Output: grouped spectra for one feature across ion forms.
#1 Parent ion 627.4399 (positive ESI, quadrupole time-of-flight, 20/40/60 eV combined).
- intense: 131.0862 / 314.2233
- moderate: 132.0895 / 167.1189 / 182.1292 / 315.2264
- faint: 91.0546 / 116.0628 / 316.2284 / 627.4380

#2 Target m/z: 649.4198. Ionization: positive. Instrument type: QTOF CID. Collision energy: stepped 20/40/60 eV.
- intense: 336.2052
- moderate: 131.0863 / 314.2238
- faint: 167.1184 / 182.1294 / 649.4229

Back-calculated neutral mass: 313.2163 from 627.4399 as [2M+H]+; 313.2153 from 649.4198 as [2M+Na]+.
{"formula": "C19H27N3O", "fragments": "from the [2M+Na]+ precursor, 336.2052 C19H27N3NaO+; 131.0863 C10H11+", "smiles": "CN1CCC2(CCN(C(=O)NCc3ccc(C4CC4)cc3)C2)C1"}
